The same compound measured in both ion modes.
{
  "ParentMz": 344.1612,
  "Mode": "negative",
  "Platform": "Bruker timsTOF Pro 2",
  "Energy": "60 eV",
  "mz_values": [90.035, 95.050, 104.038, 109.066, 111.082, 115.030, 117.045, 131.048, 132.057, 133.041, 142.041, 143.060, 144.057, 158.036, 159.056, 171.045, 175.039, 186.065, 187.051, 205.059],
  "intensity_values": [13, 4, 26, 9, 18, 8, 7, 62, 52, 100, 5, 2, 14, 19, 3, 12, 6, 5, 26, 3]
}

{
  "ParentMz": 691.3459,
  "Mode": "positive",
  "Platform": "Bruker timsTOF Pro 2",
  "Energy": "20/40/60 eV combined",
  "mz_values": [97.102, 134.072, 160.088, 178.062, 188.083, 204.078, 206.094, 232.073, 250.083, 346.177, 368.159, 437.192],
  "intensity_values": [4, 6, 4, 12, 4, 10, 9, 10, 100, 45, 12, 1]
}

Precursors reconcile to 345.1685 from 344.1612 as [M-H]-, 345.1693 from 691.3459 as [2M+H]+.
FORMULA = C18H23N3O4
FRAGMENTS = from the [M-H]- precursor, 158.036 C8H4N3O-, 133.041 C7H5N2O-, 132.057 C7H6N3-, 131.048 C9H7O-, 111.082 C7H11O-
SMILES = CC1CCCC(OC(C)C(=O)Nc2cccc(-c3noc(=O)[nH]3)c2)C1
